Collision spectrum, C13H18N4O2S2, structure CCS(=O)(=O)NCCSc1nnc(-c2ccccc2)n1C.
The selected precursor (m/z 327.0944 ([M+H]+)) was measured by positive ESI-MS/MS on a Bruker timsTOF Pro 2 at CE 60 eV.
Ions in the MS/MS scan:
<pre>
74.006 22 "C2H4NS+"
77.039 55 "C6H5+"
89.017 7
90.002 4 "C2H4NOS+"
92.050 8
103.041 6
104.050 44
109.012 4
116.050 9
117.046 7
118.066 49
119.062 31
133.077 66
136.022 8
158.072 43 "C9H8N3+"
160.087 7 "C9H10N3+"
190.044 6 "C9H8N3S+"
192.060 100 "C9H10N3S+"
194.057 8
204.060 4 "C10H10N3S+"
</pre>
Ion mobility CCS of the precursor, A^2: 166.6
